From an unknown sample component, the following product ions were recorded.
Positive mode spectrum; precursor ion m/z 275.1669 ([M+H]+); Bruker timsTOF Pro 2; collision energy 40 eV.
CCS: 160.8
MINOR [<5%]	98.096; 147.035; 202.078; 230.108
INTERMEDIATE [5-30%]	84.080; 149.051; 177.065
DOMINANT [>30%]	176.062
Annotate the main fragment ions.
230.108 C13H13FN3+; 202.078 C11H9FN3+; 176.062 C9H7FN3+; 149.051 C8H6FN2+; 147.035 C8H4FN2+; 98.096 C6H12N+; 84.080 C5H10N+
Which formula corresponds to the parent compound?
C15H19FN4
Top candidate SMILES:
CN(C)C1CCN(c2ncnc3cccc(F)c23)CC1
